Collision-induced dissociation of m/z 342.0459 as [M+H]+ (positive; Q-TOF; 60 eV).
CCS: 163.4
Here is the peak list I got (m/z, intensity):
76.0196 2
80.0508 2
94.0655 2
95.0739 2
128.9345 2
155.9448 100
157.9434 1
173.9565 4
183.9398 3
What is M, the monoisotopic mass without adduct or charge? 341.0375. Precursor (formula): C13H17BrN3O3+. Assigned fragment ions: 155.9448 C5H3BrN+. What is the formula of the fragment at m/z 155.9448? C5H3BrN+. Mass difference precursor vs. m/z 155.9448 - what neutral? C8H14N2O3. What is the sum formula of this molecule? C13H16BrN3O3. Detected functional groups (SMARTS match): amide; alcohol; pyridine; piperidine; aryl bromide. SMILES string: NC(=O)CC1(O)CCCN(C(=O)c2ncccc2Br)C1.
